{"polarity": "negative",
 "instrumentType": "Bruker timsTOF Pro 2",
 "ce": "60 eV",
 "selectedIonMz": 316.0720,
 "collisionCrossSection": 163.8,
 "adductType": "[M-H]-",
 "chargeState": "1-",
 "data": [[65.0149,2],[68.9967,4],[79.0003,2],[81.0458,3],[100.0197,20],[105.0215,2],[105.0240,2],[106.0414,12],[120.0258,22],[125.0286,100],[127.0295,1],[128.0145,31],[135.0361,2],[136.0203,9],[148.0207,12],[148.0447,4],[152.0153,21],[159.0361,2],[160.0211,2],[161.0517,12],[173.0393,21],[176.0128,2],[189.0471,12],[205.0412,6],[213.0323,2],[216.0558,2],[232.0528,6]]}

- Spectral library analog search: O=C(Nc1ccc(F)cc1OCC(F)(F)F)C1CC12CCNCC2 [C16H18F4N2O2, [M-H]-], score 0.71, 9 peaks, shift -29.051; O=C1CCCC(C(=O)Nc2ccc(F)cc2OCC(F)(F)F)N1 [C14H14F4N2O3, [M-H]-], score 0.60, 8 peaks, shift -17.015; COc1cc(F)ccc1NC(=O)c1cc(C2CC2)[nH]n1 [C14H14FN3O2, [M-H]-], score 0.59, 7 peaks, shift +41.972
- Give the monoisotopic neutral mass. 317.0787
- Which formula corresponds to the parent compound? C13H11F4N3O2
- Peak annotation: 152.0153 C7H3FNO2-; 125.0286 C6H4FNO-; 120.0258 C7H3FN-
- Please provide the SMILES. Cc1cc(C(=O)Nc2ccc(F)cc2OCC(F)(F)F)[nH]n1
